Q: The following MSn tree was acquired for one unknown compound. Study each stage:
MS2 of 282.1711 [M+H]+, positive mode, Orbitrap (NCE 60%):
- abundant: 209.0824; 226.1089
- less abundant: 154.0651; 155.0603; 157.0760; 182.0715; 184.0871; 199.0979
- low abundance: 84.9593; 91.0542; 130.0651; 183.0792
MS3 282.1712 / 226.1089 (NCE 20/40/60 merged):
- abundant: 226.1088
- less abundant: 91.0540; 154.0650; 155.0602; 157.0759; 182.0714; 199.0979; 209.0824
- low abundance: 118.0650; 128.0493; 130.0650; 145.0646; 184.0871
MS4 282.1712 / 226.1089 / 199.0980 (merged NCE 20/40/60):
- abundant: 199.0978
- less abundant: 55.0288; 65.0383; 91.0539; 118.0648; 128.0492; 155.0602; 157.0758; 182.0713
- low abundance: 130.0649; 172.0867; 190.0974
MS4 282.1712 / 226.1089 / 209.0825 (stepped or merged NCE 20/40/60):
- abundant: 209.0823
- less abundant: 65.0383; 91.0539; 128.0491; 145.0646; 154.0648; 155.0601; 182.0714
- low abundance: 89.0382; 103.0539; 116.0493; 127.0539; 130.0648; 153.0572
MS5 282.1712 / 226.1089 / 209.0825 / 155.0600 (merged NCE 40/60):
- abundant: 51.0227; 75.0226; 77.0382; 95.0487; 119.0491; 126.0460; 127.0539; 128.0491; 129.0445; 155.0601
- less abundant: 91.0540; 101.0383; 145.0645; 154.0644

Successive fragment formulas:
C16H20N5+, minus C4H8 gives C12H12N5+, minus CHN gives C11H11N4+
C16H20N5+, minus C4H8 gives C12H12N5+, minus H3N gives C12H9N4+, minus C2H2N2 gives C10H7N2+
formula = C16H19N5
class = Pyrazoles
smiles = Cc1ccc(-c2nn(C(C)(C)C)c3ncnc(N)c23)cc1
